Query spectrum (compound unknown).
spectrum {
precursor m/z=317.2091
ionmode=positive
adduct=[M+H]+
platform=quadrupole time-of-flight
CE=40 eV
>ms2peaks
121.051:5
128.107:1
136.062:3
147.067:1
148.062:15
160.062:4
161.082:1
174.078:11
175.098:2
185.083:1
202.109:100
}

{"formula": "C16H24N6O", "smiles": "CC1CN(CC2CCCN2c2nccn3cnnc23)CC(C)O1"}
